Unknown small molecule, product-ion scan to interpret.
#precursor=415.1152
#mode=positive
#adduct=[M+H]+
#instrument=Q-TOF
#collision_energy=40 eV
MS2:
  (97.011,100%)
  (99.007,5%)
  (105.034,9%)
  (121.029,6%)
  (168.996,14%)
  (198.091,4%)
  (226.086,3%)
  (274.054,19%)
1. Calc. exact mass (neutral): 414.1072
2. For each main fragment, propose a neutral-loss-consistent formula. 274.054 C14H12NO3S+; 168.996 C7H5O3S+; 97.011 C5H5S+
3. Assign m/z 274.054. C14H12NO3S+
4. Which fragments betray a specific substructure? 105.034 = benzoyl
5. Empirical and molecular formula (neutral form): C21H22N2O3S2
6. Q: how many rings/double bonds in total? 12
7. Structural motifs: amide; sulfonamide; benzene ring; thiophene
8. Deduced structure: CCN(Cc1cccs1)C(=O)c1cccc(S(=O)(=O)NCc2ccccc2)c1
